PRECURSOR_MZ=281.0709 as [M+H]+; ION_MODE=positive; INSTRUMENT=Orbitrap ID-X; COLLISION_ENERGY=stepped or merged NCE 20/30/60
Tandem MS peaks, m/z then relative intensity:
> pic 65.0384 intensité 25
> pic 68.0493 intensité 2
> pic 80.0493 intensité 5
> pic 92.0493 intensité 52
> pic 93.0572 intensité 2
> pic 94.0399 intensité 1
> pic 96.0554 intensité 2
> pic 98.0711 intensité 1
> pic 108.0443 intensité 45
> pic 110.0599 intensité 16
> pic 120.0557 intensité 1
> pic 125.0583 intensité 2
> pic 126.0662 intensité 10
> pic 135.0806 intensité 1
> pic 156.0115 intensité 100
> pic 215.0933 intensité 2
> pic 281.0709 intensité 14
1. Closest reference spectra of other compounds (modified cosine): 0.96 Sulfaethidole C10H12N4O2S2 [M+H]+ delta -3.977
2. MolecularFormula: C11H12N4O3S
3. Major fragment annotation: 156.0115 C6H6NO2S+, 126.0662 C5H8N3O+, 92.0493 C6H6N+
4. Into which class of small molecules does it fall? Benzene and substituted derivatives / Benzenesulfonamides
5. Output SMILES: COc1nccnc1NS(=O)(=O)c1ccc(N)cc1
6. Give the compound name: Sulfalene
